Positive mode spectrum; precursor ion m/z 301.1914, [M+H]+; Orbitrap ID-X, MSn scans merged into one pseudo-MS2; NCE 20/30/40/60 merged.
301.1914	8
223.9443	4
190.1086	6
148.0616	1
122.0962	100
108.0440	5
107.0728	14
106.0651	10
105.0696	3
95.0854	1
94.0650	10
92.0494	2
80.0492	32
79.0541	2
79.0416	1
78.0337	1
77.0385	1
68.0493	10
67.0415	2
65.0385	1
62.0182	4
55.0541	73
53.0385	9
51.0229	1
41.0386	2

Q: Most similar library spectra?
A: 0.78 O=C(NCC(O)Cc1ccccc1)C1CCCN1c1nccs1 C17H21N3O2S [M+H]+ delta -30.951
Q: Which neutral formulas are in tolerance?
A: C9H26FN6O2P (+0.8 ppm), C18H24N2O2 (+1.2 ppm), C8H22F2N8O2 (+2.5 ppm), C15H28ClF3 (+3.2 ppm), C8H25FN8OS (-4.9 ppm); 12 CHNOPSFCl formulas within 5 ppm
Q: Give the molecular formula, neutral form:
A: C18H24N2O2
Q: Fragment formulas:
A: 122.0962 C8H12N+, 80.0492 C5H6N+, 55.0541 C4H7+
Q: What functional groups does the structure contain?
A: amide, benzene ring
Q: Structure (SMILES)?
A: CC(C)Oc1ccc(NC(=O)C(C(C)C)n2cccc2)cc1
Q: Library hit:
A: N-(4-isopropoxyphenyl)-3-methyl-2-(1H-pyrrol-1-yl)butanamide
